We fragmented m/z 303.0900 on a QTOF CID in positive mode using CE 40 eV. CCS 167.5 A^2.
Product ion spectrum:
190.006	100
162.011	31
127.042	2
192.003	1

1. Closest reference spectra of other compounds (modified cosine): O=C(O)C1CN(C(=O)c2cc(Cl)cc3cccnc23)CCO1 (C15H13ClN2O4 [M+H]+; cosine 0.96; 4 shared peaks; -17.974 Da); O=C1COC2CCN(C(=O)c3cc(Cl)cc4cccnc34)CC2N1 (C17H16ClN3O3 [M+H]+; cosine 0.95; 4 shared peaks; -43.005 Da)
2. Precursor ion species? [M+H]+
3. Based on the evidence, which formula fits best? C16H15ClN2O2
4. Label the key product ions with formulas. 190.006 C10H5ClNO+; 162.011 C9H5ClN+
5. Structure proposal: O=C(c1cc(Cl)cc2cccnc12)N1CC2CC2(CO)C1
